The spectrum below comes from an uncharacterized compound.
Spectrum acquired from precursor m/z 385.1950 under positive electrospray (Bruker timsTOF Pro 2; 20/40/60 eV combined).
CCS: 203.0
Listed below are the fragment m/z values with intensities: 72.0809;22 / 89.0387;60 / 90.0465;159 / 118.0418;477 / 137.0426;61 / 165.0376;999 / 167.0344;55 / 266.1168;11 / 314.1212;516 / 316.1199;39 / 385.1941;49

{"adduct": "[M+H]+", "neutral_losses": "C4H9N (pyrrolidine) to 314.1212", "formula": "C22H28N2O2S", "smiles": "c1cc(C(=O)NCC(c2ccc(OC)cc2)N2CCCC2)ccc1CSC"}
